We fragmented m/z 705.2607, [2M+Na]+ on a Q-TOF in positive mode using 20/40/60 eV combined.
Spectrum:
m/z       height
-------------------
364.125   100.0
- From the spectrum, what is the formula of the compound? C16H18F3N3O2
